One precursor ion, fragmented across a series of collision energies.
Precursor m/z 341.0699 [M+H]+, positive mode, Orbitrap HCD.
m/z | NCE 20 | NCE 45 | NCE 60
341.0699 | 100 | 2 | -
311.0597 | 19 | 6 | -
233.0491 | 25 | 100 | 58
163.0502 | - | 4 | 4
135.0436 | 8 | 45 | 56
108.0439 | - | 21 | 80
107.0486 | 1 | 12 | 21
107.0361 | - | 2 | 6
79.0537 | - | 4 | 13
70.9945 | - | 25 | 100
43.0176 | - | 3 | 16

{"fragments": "311.0597 C15H11N4O2S+; 233.0491 C10H9N4OS+; 135.0436 C8H7O2+; 107.0486 C7H7O+; 79.0537 C6H7+; 43.0176 C2H3O+", "formula": "C16H12N4O3S", "smiles": "Cc1occc1-c1nnc2sc(C3COc4ccccc4O3)nn12"}
